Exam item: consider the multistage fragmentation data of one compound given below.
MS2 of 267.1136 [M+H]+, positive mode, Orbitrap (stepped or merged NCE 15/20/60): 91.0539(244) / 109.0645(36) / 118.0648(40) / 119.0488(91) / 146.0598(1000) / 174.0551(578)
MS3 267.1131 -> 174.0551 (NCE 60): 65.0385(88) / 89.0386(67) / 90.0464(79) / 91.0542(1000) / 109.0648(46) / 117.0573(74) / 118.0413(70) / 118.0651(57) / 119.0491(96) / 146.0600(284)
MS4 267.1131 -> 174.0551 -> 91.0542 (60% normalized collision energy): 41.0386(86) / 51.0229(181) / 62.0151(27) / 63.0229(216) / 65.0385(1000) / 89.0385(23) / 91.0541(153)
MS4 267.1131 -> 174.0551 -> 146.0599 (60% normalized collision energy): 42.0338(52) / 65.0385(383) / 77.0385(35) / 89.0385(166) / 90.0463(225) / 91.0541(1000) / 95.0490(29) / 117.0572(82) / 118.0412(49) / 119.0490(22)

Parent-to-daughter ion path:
C16H15N2O2+ -(C6H7N)-> C10H8NO2+ -(C3HNO2)-> C7H7+
C16H15N2O2+ -(C6H7N)-> C10H8NO2+ -(CO)-> C9H8NO+
formula: C16H14N2O2
smiles: O=C(CN1Cc2ccccc2C1=O)Nc1ccccc1
